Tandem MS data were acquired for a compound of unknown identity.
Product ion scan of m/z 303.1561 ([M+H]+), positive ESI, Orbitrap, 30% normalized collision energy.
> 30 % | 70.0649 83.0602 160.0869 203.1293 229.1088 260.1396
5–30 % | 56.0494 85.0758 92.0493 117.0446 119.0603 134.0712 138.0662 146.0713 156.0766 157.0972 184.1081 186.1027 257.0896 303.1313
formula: C14H18N6O2
smiles: CCOC(=O)N1CCN(c2nnnn2-c2ccccc2)CC1
name: ethyl 4-(1-phenyl-1H-tetraazol-5-yl)-1-piperazinecarboxylate
